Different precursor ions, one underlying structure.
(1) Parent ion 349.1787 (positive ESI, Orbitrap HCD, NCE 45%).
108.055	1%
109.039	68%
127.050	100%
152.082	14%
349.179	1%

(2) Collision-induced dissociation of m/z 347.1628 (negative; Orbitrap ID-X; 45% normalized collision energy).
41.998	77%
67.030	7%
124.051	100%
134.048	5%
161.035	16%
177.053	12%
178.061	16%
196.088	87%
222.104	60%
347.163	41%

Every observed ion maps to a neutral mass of 348.1714 from 349.1787 as [M+H]+; 348.1701 from 347.1628 as [M-H]-.
Molecular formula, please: C16H21FN6O2. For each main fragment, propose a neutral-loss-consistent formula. from the [M+H]+ precursor, 152.082 C7H10N3O+, 109.039 C5H5N2O+. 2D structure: CC(C)c1nc(N2CCN(C(=O)c3cn(C)cn3)CC2)[nH]c(=O)c1F. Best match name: 5-fluoro-2-[4-(1-methyl-1H-imidazole-4-carbonyl)piperazin-1-yl]-6-(propan-2-yl)-3,4-dihydropyrimidin-4-one.
